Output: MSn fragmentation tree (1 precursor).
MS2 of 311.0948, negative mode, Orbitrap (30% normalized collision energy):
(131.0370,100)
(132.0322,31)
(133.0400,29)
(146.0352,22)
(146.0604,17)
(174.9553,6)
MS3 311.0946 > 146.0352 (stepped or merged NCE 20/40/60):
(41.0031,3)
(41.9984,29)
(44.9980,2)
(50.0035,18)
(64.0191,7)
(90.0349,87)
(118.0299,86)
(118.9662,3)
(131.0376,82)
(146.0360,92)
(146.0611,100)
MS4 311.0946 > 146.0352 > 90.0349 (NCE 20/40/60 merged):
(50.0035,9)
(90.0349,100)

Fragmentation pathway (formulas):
C16H12FN4O2- -(C9H8FNO)-> C7H4N3O- -(CN2O)-> C6H4N-
Question: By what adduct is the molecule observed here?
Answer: [M-H]-
Question: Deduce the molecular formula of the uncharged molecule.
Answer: C16H13FN4O2
Question: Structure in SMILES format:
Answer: CC(C(=O)Nc1ccc(F)cc1)n1nnc2ccccc2c1=O
